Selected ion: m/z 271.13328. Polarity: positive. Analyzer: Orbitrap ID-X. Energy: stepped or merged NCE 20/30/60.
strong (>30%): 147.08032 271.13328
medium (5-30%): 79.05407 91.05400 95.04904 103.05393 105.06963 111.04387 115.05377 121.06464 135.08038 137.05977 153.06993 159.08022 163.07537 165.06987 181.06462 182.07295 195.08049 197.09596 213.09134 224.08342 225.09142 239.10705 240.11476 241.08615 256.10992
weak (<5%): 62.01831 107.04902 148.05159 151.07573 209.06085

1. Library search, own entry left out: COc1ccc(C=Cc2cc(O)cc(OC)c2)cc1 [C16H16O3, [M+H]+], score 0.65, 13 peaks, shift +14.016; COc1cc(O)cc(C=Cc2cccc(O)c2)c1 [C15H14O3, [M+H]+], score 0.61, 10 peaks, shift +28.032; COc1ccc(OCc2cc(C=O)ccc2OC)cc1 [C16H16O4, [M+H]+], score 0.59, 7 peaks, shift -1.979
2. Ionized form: [M+H]+
3. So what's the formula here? C17H18O3
4. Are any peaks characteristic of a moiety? 91.05400 = benzyl/tropylium
5. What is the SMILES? COc1ccc(C=Cc2cc(OC)cc(OC)c2)cc1
